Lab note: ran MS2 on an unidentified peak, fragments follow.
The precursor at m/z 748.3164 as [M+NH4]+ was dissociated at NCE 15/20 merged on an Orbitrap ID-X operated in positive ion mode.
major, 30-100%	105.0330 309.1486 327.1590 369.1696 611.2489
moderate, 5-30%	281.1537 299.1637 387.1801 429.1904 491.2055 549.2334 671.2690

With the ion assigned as [M+NH4]+, the free molecule has mass 748.3164 - 18.0338 = 730.2826.
Of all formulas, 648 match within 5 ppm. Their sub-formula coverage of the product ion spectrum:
C37H41Cl2FN10O 0.0 ppm, 100%
C42H42N4O6S +0.1 ppm, 100%
C40H36F2N8O4 -0.3 ppm, 100%
C37H46O15 -1.5 ppm, 100%
Tie-break: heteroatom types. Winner C37H46O15 (-1.5 ppm, RDBE 15); runner-up C42H42N4O6S needs more element kinds.
Fragments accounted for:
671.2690 C35H43O13+, loss of C2H7NO2
611.2489 C33H39O11+, loss of C4H11NO4
549.2334 C28H37O11+, loss of C9H13NO4
105.0330 C7H5O+, loss of C30H45NO14; benzoyl
Cleaved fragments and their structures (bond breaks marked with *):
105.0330 *C(=O)c1ccccc1
Compound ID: Kansuinin A; molecular formula C37H46O15; SMILES C=C1C(OC(C)=O)C(OC(=O)c2ccccc2)C(OC(C)=O)C(C)(C)C2OC(O)(C(C)C2=O)C2(OC(C)=O)CC(C)C(OC(C)=O)C2C1OC(C)=O
Remember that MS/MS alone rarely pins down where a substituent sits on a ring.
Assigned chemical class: Organic acids and derivatives / Carboxylic acids and derivatives
